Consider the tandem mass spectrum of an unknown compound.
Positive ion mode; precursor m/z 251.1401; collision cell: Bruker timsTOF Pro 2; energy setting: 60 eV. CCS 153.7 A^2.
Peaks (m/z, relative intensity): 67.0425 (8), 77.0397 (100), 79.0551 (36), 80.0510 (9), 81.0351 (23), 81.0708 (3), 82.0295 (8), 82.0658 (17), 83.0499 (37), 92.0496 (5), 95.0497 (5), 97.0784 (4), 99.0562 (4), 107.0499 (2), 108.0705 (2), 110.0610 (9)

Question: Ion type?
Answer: [M+H]+
Question: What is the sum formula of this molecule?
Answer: C13H18N2O3
Question: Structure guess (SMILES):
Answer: C1COCCC1c1noc(C2CC3CCC2O3)n1
